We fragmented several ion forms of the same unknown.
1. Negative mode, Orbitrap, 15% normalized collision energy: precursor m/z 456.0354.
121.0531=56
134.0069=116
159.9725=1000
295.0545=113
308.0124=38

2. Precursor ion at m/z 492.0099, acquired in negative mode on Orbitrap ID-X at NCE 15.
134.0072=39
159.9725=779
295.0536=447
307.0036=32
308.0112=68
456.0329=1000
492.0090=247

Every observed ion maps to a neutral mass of 457.0427 from 456.0354 as [M-H]-; 457.0405 from 492.0099 as [M+Cl]-.
formula	C22H17Cl2N3O2S
fragments	from the [M+Cl]- precursor, 456.0329 C22H16Cl2N3O2S-; 307.0036 C14H9Cl2N2O2-; 159.9725 C6H4Cl2N-
smiles	Cc1cc(OCc2nc3ccccc3s2)ccc1NC(=O)Nc1ccc(Cl)c(Cl)c1
name	diflapolin
